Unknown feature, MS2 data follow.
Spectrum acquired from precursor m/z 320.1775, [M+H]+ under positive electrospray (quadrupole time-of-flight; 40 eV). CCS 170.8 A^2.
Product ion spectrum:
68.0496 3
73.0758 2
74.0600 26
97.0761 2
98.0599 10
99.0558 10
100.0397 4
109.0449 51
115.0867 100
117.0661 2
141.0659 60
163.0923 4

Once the [M+H]+ adduct is accounted for, M = 320.1775 - 1.0073 = 319.1702 Da.
Candidate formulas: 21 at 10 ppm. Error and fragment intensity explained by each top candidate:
C14H23F2N3O3 -1.6 ppm, 99%
C17H22FN3O2 +1.9 ppm, 100%
C14H26FN3O2S -8.6 ppm, 99%
The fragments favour C17H22FN3O2 (+1.9 ppm; RDBE 8).
Main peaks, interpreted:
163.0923 C11H12F+, loss of C6H11N3O2
141.0659 C6H9N2O2+, loss of C11H14FN
115.0867 C5H11N2O+, loss of C12H12FNO
109.0449 C7H6F+, loss of C10H17N3O2; fluorobenzyl
99.0558 C4H7N2O+, loss of C13H16FNO
98.0599 C5H8NO+, loss of C12H15FN2O
74.0600 C3H8NO+, loss of C14H15FN2O
68.0496 C4H6N+, loss of C13H17FN2O2
Suggested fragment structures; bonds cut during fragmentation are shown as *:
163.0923 *CC1(c2ccc(F)cc2)CCC1
141.0659 *C(=O)N1CC(NC(C)=O)C1
115.0867 *N1CC(NC(C)=O)C1
98.0599 *CC(C*)NC(C)=O
Assigned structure CC(=O)NC1CN(C(=O)NCC2(c3ccc(F)cc3)CCC2)C1; molecular formula C17H22FN3O2.
